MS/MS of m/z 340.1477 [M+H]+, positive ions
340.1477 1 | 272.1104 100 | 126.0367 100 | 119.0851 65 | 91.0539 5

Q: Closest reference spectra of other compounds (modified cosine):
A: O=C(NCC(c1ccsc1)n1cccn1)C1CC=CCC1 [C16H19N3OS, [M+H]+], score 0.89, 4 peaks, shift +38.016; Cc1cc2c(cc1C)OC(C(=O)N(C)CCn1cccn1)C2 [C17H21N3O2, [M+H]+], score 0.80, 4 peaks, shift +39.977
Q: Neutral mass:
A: 339.1405
Q: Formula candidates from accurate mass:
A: C11H22F5N3OS (+0.1 ppm), C19H21N3OS (-0.3 ppm), C18H23ClFNO2 (+0.9 ppm), C20H22NO2P (+4.7 ppm); 23 CHNOPSFCl formulas within 5 ppm
Q: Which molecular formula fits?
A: C19H21N3OS
Q: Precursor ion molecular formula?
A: C19H22N3OS+
Q: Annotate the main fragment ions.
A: 272.1104 C16H18NOS+; 126.0367 C6H8NS+; 119.0851 C9H11+; 91.0539 C7H7+
Q: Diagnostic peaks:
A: 91.0539 = benzyl/tropylium
Q: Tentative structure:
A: CCC(C(=O)NCC(c1ccsc1)n1cccn1)c1ccccc1
Q: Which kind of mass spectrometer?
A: Orbitrap ID-X
Q: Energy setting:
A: 20% (normalized)
